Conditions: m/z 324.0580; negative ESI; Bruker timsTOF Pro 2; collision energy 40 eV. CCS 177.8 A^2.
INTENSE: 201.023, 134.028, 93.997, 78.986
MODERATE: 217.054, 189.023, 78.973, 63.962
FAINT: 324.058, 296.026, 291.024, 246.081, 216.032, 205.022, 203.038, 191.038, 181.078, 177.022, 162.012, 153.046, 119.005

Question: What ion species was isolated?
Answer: [M-H]-
Question: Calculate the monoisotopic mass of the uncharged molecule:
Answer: 325.0652
Question: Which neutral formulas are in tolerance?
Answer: C14H16ClN3O2S (+0.3 ppm), C7H15F4N5OS2 (-0.4 ppm), C10H17FN3O4PS (-2.7 ppm), C11H14ClF6NO (-4.7 ppm), C13H13FN3O4P (+7.7 ppm); 82 CHNOPSFCl formulas within 10 ppm
Question: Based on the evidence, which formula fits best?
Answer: C14H16ClN3O2S
Question: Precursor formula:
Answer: C14H15ClN3O2S-
Question: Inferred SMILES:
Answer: CS(=O)(=O)NC1CCN(c2ccnc3ccc(Cl)cc23)C1
